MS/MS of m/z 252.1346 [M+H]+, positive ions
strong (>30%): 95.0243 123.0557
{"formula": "C12H17N3O3", "precursor_ion": "C12H18N3O3+", "fragments": "123.0557 C6H7N2O+, 95.0243 C4H3N2O+", "smiles": "CCn1cc(C(=O)N2CCC(C)(C(=O)O)C2)cn1", "instrument": "Bruker timsTOF Pro 2", "collision_energy": "40 eV", "ccs": "157.3"}
